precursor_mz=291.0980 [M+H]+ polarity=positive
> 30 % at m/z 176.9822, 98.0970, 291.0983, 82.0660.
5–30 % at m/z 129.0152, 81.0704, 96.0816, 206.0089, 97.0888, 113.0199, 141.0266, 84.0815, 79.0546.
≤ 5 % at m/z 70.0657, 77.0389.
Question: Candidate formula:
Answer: C12H16F2N2O2S
Question: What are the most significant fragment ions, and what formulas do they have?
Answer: 206.0089 C7H6F2NO2S+, 176.9822 C6H3F2O2S+, 113.0199 C6H3F2+, 98.0970 C6H12N+, 97.0888 C6H11N+, 96.0816 C6H10N+, 82.0660 C5H8N+, 81.0704 C6H9+
Question: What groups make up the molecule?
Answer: secondary amine; sulfonamide; benzene ring; piperidine; aryl fluoride
Question: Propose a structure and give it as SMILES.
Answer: O=S(=O)(NCC1CCCNC1)c1c(F)cccc1F
Question: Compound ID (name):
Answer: 2,6-difluoro-N-[(piperidin-3-yl)methyl]benzene-1-sulfonamide
Question: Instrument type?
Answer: Bruker timsTOF Pro 2
Question: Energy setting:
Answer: 40 eV
Question: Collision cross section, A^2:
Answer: 160.0
